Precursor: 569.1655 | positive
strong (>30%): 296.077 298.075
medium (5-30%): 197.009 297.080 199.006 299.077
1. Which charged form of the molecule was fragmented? [2M+Na]+
2. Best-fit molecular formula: C11H16ClN3O3
3. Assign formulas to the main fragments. 296.077 C11H16ClN3NaO3+
4. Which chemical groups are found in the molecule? carboxylic acid, amide, pyrazole, aryl chloride
5. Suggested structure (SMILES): Cc1c(Cl)c(C(=O)NC(C(=O)O)C(C)C)nn1C
6. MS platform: Bruker timsTOF Pro 2
7. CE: stepped 20/40/60 eV
8. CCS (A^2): 234.9
